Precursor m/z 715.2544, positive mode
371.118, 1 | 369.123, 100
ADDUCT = [2M+Na]+
FORMULA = C18H19FN2O4
INSTRUMENT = Bruker timsTOF Pro 2
COLLISION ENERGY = 40 eV
CCS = 262.5
